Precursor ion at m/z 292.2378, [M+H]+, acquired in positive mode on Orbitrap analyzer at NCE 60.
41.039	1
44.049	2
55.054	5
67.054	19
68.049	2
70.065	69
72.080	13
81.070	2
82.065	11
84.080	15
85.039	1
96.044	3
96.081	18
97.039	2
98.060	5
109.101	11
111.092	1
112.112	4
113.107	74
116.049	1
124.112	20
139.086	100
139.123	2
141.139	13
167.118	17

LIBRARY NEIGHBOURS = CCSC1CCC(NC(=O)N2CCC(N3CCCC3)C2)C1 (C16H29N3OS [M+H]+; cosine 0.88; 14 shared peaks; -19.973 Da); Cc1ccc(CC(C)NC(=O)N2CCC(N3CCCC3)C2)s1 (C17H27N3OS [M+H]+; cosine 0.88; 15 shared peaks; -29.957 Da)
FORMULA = C17H29N3O
FRAGMENTS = 139.086 C7H11N2O+, 124.112 C8H14N+, 113.107 C6H13N2+, 70.065 C4H8N+, 67.054 C5H7+
SMILES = O=C(NCC12CCC(CC1)C2)N1CCC(N2CCCC2)C1
